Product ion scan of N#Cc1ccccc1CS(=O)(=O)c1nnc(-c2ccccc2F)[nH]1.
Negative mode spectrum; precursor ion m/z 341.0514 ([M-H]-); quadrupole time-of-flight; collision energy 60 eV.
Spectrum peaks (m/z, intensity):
**TALL [> 30 %]** 66.0102 [C2N3-]
**MEDIUM [5–30 %]** 116.0506 [C8H6N-]; 113.0266
**SHORT [≤ 5 %]** 162.0435; 141.0313 [C8H3N3-]; 140.0267; 140.0230 [C8H2N3-]; 132.0226; 118.0290; 114.0355; 114.0222
